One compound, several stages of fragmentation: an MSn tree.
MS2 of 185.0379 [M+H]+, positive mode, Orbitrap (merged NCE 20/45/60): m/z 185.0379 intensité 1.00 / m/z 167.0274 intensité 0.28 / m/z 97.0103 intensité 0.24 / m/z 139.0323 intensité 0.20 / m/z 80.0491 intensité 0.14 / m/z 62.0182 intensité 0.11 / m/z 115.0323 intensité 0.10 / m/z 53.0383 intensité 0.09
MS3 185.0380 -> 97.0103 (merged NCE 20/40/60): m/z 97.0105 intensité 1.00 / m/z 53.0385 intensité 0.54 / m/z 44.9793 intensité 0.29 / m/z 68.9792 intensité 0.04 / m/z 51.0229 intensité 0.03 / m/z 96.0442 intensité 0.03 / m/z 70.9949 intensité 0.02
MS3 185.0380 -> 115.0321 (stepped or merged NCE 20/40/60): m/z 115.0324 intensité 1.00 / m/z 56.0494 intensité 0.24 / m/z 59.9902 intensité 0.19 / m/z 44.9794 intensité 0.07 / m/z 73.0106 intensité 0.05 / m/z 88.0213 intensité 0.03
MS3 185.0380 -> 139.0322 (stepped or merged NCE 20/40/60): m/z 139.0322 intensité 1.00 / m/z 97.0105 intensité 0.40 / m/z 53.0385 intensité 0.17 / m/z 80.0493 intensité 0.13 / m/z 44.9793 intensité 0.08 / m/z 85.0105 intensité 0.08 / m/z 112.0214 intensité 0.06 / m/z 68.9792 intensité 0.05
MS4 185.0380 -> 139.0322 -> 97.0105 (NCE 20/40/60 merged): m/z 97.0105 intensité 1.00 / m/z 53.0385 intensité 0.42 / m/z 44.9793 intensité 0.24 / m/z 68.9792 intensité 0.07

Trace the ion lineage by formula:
C7H9N2O2S+ -(C3H2O2)-> C4H7N2S+
C7H9N2O2S+ -(CH2O2)-> C6H7N2S+ -(CH2N2)-> C5H5S+
{"formula": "C7H8N2O2S", "smiles": "Nc1nc(C2CC2)c(C(=O)O)s1"}
